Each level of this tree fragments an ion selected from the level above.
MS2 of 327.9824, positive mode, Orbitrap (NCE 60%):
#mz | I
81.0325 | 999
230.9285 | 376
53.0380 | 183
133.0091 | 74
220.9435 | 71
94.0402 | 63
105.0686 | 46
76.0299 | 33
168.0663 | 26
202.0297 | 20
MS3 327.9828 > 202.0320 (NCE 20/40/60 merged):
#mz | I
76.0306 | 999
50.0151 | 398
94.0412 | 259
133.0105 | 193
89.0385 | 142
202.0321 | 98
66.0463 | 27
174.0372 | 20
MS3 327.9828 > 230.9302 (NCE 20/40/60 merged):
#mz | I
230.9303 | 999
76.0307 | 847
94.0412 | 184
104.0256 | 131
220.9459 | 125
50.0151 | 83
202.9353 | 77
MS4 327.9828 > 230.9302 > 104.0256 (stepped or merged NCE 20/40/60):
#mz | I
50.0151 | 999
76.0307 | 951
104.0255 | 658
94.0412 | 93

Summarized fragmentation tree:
C12H11INO2+ -(C5H7NO)-> C7H4IO+ -(I)-> C7H4O+
What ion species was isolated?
[M+H]+
Formula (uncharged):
C12H10INO2
In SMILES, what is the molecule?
O=C(NCc1ccco1)c1ccc(I)cc1
